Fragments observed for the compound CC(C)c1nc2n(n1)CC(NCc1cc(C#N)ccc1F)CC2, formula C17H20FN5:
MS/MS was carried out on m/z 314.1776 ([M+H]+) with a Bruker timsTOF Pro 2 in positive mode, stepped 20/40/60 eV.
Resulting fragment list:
strong (>30%): 134.041 [C8H5FN+] 314.180 [C17H21FN5+]
medium (5-30%): 138.103 [C7H12N3+] 148.088 [C8H10N3+] 164.119 [C9H14N3+] 189.083 [C11H10FN2+]
weak (<5%): 107.030 [C7H4F+] 122.072 [C6H8N3+] 123.080 [C6H9N3+] 126.103 [C6H12N3+] 149.095 [C8H11N3+]
